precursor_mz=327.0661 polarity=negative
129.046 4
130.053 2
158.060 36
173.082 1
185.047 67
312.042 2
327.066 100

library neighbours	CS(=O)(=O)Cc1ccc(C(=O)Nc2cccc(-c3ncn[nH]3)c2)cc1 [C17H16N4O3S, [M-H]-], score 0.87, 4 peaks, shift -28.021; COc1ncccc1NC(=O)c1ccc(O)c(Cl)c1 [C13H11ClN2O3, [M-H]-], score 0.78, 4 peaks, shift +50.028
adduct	[M-H]-
neutral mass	328.0727
candidate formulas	C9H13ClN10S (0.0 ppm), C16H13ClN4O2 (+2.1 ppm), C15H18Cl2N2O2 (-3.5 ppm), C9H10ClFN10O (+6.8 ppm); 90 CHNOPSFCl formulas within 10 ppm
formula	C16H13ClN4O2
fragments	185.047 C9H5N4O-, 129.046 C8H5N2-
smiles	Clc1ccc(C(=O)Nc2ccc(-c3nnc[nH]3)cc2)c(OC)c1
instrument	Bruker timsTOF Pro 2
collision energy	20/40/60 eV combined
ccs	178.7
